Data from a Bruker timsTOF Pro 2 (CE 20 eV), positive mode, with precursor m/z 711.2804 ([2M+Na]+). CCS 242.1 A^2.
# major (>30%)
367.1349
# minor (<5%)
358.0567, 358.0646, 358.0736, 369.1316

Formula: C18H18F2N4O
Precursor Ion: C36H36F4N8NaO2+
